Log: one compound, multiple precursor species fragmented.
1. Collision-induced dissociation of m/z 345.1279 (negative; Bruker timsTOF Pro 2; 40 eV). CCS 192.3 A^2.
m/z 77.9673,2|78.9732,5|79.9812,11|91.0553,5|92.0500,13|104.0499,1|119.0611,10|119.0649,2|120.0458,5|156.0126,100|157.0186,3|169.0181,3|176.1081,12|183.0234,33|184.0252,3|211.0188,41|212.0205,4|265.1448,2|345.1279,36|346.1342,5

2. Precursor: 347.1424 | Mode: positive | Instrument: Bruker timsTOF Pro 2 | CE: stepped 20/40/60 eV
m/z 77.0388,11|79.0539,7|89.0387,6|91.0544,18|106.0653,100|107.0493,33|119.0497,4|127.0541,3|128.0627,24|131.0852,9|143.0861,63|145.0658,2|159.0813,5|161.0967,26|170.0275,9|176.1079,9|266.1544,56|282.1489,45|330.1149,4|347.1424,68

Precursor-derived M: 346.1352 from 345.1279 as [M-H]-; 346.1351 from 347.1424 as [M+H]+.
Write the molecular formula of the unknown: C18H22N2O3S. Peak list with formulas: from the [M+H]+ precursor, 266.1544 C18H20NO+; 161.0967 C11H13O+; 143.0861 C11H11+; 107.0493 C7H7O+; 106.0653 C7H8N+. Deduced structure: CC(C)Cc1ccccc1C(=O)NCc1ccc(S(N)(=O)=O)cc1.
